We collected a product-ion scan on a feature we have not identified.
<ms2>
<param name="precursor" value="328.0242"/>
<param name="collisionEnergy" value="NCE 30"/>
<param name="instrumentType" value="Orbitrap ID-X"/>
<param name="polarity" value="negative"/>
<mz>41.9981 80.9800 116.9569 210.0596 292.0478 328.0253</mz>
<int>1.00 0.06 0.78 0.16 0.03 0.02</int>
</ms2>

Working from [M-H]-: M = 328.0242 + 1.0073 = 329.0315 Da.
For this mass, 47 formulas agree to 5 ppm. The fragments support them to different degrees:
C14H16ClNO2S2 +1.1 ppm, 100%
C13H16NO3PS2 +1.7 ppm, 98%
C10H17FNO4PS2 -1.8 ppm, 98%
C11H17ClFNO3S2 -2.3 ppm, 100%
C9H11ClF3N5OS -3.1 ppm, 100%
Equal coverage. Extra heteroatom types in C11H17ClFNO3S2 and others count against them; C14H16ClNO2S2 stands (+1.1 ppm, RDBE 7).
Diagnostic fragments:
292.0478 C14H14NO2S2-, loss of hydrogen chloride (ClH)
210.0596 C10H12NO2S-, loss of C4H3ClS
116.9569 C4H2ClS-, loss of C10H13NO2S
80.9800 C4HS-, loss of C10H14ClNO2S
41.9981 CNO-, loss of C13H15ClOS2; cyanate
Fragmentation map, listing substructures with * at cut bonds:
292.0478 *c1ccc(C(=O)NCCC(CCO)c2cccs2)s1
210.0596 *C(=O)NCCC(CCO)c1cccs1
116.9569 *c1ccc(Cl)s1
80.9800 *c1cccs1
Candidate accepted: C(CNC(=O)c1ccc(Cl)s1)C(CCO)c1cccs1, C14H16ClNO2S2.
